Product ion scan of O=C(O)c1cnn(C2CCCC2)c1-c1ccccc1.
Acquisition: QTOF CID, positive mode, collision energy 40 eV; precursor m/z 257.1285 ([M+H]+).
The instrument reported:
major (> 30 %): m/z 171.0560 [C10H7N2O+]
moderate (5–30 %): m/z 116.0504 [C8H6N+]	144.0453 [C9H6NO+]
minor (≤ 5 %): m/z 77.0395 [C6H5+]	115.0550	128.0500 [C9H6N+]
